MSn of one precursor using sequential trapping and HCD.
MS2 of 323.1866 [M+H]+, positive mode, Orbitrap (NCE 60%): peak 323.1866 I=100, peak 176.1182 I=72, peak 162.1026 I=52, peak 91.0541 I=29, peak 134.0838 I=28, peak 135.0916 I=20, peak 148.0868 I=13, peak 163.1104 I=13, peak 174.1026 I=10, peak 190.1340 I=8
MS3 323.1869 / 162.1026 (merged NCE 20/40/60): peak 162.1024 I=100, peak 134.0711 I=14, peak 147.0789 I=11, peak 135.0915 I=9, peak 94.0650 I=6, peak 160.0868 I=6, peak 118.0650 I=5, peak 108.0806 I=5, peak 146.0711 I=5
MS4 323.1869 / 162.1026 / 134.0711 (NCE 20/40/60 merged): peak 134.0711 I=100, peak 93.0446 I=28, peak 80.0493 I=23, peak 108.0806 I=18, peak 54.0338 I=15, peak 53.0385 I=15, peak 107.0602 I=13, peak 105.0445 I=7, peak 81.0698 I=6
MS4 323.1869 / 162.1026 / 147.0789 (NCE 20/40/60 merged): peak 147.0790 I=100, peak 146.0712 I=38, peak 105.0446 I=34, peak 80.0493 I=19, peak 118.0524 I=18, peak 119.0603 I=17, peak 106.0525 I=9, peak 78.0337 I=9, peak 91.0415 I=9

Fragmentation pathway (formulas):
C19H23N4O+, minus C10H11NO gives C9H12N3+, minus C2H4 gives C7H8N3+
C19H23N4O+, minus C10H11NO gives C9H12N3+, minus CH3 gives C8H9N3+
{"formula": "C19H22N4O", "smiles": "c1ccc(CN2CCN(c3ncnc4c3CCCC4)CC2=O)cc1"}
